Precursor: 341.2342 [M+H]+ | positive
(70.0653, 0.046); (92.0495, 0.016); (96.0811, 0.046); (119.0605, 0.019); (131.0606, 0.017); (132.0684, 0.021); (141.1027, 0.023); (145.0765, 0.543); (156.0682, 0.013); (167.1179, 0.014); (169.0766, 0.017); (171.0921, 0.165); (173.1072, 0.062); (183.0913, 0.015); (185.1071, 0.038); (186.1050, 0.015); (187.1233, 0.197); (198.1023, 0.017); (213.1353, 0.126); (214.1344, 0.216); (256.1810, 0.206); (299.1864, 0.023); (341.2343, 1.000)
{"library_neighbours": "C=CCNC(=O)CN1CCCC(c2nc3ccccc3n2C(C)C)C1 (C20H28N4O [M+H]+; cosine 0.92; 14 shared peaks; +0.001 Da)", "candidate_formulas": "C12H30ClFN8 (+1.0 ppm), C20H28N4O (+1.8 ppm), C18H33N2O2P (-3.1 ppm), C19H32O5 (+5.7 ppm), C14H33ClN4O3 (+8.2 ppm); 21 CHNOPSFCl formulas within 10 ppm", "formula": "C20H28N4O", "fragments": "256.1810 C16H22N3+, 214.1344 C13H16N3+, 187.1233 C12H15N2+, 171.0921 C11H11N2+, 145.0765 C9H9N2+", "smiles": "CC(C)n1c(C2CCCN(CC(=O)NC3CC3)C2)nc2ccccc21", "name": "N-cyclopropyl-2-{3-[1-(propan-2-yl)-1H-1,3-benzodiazol-2-yl]piperidin-1-yl}acetamide", "instrument": "Bruker timsTOF Pro 2", "collision_energy": "20/40/60 eV combined", "ccs": "185.1"}
